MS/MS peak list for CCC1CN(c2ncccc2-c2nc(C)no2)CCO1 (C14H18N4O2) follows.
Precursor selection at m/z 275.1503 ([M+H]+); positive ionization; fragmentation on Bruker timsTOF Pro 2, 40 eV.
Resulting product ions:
mass|int
147.056|1.00
119.061|0.24
78.034|0.18
106.029|0.12
92.050|0.11
120.059|0.08
121.040|0.05
146.073|0.05
175.087|0.04
105.045|0.04
161.071|0.04
93.047|0.04
134.072|0.03
162.068|0.03
135.056|0.03
Collision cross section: 159.2
